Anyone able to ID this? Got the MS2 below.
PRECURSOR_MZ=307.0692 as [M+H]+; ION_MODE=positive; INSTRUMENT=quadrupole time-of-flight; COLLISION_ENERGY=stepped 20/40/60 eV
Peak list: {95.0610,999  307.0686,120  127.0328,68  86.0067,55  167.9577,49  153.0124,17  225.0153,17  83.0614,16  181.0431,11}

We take [M+H]+, so the intact neutral weighs 307.0692 - 1.0073 = 306.0619 Da.
Accurate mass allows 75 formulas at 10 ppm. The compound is C13H14N4OS2 (+3.3 ppm, 9 rings plus double bonds).
How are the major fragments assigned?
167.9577 C6H2NOS2+, loss of C7H13N3
127.0328 C5H7N2S+, loss of C8H8N2OS
95.0610 C5H7N2+, loss of C8H8N2OS2
These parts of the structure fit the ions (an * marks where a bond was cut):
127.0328 *SCc1cnn(C)c1
95.0610 *Cc1cnn(C)c1
The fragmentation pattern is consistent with n1cc(CSc2nc3ccsc3c(=O)n2CC)cn1C, formula C13H14N4OS2.
